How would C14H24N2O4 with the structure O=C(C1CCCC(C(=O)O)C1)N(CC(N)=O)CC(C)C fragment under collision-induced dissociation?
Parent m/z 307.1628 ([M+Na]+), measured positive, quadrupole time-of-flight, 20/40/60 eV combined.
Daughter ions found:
307.1619 100 C14H24N2NaO4+, 81.0700 51 C6H9+, 199.1047 43, 79.0544 17 C6H7+, 156.0626 14, 77.0388 4 C6H5+, 225.0840 2 C8H14N2NaO4+, 197.0889 2 C7H14N2NaO3+
CCS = 170.6
